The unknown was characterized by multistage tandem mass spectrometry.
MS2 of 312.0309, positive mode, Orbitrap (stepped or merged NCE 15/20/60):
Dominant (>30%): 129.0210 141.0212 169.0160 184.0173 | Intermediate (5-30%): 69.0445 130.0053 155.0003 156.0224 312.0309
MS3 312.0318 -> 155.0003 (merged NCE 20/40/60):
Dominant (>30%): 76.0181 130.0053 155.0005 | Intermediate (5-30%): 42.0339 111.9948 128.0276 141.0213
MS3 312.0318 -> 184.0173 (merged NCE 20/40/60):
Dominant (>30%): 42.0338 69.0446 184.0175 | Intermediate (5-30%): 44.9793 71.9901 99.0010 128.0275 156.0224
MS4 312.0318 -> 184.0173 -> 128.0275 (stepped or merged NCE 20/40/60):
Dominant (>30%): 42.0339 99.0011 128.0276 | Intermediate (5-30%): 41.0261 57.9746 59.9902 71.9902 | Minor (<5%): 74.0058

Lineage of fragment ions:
C11H11ClN5O2S+ -(C5H7N3OS)-> C6H4ClN2O+
C11H11ClN5O2S+ -(C5H5ClN2)-> C6H6N3O2S+ -(C2O2)-> C4H6N3S+
Q: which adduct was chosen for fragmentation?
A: [M+H]+
Q: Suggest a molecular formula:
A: C11H10ClN5O2S
Q: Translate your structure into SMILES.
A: Cc1n[nH]c(SCC(=O)Nc2ccc(Cl)cn2)nc1=O
